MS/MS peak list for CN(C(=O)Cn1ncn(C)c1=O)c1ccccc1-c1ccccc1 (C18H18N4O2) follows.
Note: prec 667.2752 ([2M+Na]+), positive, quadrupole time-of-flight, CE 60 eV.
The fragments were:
<pre>
69.0451  0.03
79.0544  0.05
96.0817  0.08
112.0507  0.98
140.0451  0.12
147.0915  0.07
182.1292  0.03
184.0526  0.03
184.1121  0.14
196.1114  0.22
305.1393  0.02
345.1327  1.00
</pre>
